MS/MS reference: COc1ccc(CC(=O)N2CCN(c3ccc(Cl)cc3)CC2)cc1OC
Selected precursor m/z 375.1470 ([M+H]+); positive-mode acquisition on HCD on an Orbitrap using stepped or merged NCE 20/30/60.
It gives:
375.147:37[C20H24ClN2O3+] 332.105:2[C18H19ClNO3+] 197.084:100[C10H14ClN2+] 195.068:3[C10H12ClN2+] 190.050:4[C10H8NO3+] 154.042:25[C8H9ClN+] 151.075:84[C9H11O2+] 119.073:11[C8H9N+] 108.057:3 107.049:5[C7H7O+] 44.049:5[C2H6N+]
